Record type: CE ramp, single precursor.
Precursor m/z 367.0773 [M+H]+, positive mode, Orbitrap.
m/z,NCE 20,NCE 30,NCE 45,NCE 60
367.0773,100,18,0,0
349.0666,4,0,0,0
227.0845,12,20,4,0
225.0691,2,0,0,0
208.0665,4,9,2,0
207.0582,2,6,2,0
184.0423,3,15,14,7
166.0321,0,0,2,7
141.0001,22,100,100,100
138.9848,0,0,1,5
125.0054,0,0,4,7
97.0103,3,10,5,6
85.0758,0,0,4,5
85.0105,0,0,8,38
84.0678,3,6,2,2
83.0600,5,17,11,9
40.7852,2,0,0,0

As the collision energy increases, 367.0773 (C16H19N2O4S2+) gives way to 141.0001 (C6H5O2S+) as the dominant ion.
FORMULA: C16H18N2O4S2
SMILES: O=C(O)c1sccc1CN1CCN(S(=O)(=O)c2ccccc2)CC1
